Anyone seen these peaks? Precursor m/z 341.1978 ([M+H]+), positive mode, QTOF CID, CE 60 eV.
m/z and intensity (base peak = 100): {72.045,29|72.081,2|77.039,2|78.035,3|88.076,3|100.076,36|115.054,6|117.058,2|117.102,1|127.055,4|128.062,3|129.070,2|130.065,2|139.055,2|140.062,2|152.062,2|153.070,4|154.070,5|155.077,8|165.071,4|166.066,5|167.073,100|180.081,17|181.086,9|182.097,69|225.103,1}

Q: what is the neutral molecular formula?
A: C19H24N4O2
Q: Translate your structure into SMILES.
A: CC(NC(=O)NCCC(=O)N(C)C)c1ccc(-c2cccnc2)cc1
